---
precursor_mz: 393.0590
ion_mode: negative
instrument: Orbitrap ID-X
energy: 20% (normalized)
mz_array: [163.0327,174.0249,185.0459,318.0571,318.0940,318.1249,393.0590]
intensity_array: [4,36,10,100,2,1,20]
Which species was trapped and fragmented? [M-H]-. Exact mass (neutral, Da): 394.0671. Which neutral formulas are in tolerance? C11H15ClF4N4O5 (-1.1 ppm), C18H14N6OS2 (-2.0 ppm), C10H12F6N6O2S (+4.1 ppm); 103 CHNOPSFCl formulas within 5 ppm. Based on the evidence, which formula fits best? C18H14N6OS2. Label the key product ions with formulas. 174.0249 C9H6N2S-. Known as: 4-[5-(methylsulfanyl)-1H-tetrazol-1-yl]-N-(4-phenyl-1,3-thiazol-2-yl)benzamide. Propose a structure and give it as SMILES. CSc1nnnn1-c1ccc(C(=O)Nc2nc(-c3ccccc3)cs2)cc1.
